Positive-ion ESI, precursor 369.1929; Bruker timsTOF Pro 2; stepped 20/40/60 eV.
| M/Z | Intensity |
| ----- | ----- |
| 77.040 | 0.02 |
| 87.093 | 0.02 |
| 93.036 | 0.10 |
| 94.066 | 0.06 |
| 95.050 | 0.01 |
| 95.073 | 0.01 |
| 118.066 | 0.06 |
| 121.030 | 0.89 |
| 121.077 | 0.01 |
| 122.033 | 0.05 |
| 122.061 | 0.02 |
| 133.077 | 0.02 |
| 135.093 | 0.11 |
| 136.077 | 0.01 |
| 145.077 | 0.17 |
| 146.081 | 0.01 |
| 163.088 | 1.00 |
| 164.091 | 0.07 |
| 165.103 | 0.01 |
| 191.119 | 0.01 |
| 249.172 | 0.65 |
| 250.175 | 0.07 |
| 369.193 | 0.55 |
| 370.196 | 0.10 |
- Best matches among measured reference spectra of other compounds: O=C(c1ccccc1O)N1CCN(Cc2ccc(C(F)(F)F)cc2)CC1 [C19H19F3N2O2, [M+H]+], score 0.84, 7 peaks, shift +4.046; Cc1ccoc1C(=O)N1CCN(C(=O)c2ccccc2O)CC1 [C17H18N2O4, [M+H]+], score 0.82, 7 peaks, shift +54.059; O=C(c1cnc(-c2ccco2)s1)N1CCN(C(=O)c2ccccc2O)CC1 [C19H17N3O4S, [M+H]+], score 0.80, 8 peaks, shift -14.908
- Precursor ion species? [M+H]+
- Possible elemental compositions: C13H30ClN6O2P (0.0 ppm), C20H24N4O3 (+2.1 ppm), C8H24F4N10S (+3.8 ppm), C20H27ClF2N2 (+6.9 ppm), C16H20N10O (+9.4 ppm); 59 CHNOPSFCl formulas within 10 ppm
- What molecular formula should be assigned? C20H24N4O3
- The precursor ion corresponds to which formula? C20H25N4O3+
- Peak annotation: 249.172 C13H21N4O+, 163.088 C9H11N2O+, 145.077 C9H9N2+, 135.093 C8H11N2+, 121.030 C7H5O2+
- SMILES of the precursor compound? Cc1ncc(C(=O)N2CCN(C(=O)c3ccc(O)cc3)CC2)c(C(C)C)n1
- Identity: 4-{4-[2-methyl-4-(propan-2-yl)pyrimidine-5-carbonyl]piperazine-1-carbonyl}phenol
